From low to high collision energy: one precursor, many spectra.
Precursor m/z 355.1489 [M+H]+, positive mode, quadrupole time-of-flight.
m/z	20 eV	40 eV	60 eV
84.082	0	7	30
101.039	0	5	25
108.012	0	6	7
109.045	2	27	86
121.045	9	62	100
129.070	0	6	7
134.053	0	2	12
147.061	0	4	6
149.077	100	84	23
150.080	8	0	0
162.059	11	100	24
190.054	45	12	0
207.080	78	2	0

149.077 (C10H10F+) rules the low-energy spectrum, and 121.045 (C8H6F+) rules the high-energy one.
Q: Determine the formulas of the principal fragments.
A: 190.054 C7H12NO3S+; 162.059 C6H12NO2S+; 149.077 C10H10F+; 134.053 C9H7F+; 121.045 C8H6F+; 109.045 C7H6F+; 84.082 C5H10N+
Q: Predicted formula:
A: C17H23FN2O3S
Q: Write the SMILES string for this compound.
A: CS(=O)(=O)N1CCCC(C(=O)NC2(c3ccc(F)cc3)CCC2)C1
